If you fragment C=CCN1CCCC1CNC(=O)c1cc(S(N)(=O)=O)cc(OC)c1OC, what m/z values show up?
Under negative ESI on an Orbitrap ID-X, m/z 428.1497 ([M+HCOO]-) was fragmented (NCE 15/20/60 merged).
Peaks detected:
Major, 30-100%: 382.1425 [C17H24N3O5S-]
Moderate, 5-30%: 79.9808 [H2NO2S-]; 107.0372 [C6H5NO-]; 122.0607 [C7H8NO-]; 170.9991 [C6H5NO3S-]; 186.0226 [C7H8NO3S-]; 288.1342
Minor, 0-5%: 61.9701 [NOS-]
